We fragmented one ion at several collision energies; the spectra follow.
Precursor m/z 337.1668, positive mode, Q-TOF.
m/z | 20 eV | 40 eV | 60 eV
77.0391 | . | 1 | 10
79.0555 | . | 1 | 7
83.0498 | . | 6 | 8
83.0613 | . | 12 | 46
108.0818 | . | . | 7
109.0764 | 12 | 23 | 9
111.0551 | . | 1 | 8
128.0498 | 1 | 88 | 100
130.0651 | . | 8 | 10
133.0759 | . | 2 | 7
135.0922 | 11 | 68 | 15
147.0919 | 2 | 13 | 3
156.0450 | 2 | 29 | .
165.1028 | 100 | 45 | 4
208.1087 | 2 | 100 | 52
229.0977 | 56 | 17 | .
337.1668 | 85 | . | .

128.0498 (C9H6N+) becomes the base peak at high energy, while 165.1028 (C9H13N2O+) holds that role at low energy.
{"adduct": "[M+H]+", "formula": "C19H20N4O2", "smiles": "Cn1cncc1C1CC(NC(=O)c2nccc3ccccc23)CCO1"}
